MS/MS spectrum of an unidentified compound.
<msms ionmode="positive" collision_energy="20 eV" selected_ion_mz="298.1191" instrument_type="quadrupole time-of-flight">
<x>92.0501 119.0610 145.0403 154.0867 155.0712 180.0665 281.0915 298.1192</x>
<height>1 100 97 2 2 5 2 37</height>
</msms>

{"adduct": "[M+H]+", "formula": "C16H15N3O3", "smiles": "c12ccccn1ncc2C(=O)Nc1cc(OC)cc(OC)c1"}
